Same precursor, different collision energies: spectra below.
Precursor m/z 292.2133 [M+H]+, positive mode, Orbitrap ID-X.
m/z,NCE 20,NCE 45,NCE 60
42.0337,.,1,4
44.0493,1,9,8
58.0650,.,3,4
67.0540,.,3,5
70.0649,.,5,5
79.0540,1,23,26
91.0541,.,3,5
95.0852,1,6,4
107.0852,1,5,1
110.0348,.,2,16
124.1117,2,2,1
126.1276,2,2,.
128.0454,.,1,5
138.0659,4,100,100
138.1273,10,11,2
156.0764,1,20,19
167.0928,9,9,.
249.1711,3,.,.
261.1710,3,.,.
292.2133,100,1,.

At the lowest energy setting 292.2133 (C15H26N5O+) is the base peak; at the highest, 138.0659 (C6H8N3O+) is.
What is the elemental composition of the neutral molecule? C15H25N5O. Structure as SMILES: CCn1nc(C)c(C(=O)N2CCC3(CCCN3C)CC2)n1. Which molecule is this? 8-(2-ethyl-5-methyl-2H-1,2,3-triazole-4-carbonyl)-1-methyl-1,8-diazaspiro[4.5]decane.
